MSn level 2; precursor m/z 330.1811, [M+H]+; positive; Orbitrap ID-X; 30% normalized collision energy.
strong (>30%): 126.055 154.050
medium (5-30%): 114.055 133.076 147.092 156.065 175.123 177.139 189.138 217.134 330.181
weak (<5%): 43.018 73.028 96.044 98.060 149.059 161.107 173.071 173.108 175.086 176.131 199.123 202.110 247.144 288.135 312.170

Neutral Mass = 329.1739
Precursor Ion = C18H24N3O3+
Fragments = 217.134 C13H17N2O+; 175.123 C11H15N2+; 154.050 C7H8NO3+; 126.055 C6H8NO2+; 114.055 C5H8NO2+
Formula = C18H23N3O3
Rdbe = 9
Groups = amide; aniline nitrogen; benzene ring
Smiles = Cc1cc(COCC(=O)N2c3ccccc3N(C)CCC2C)no1
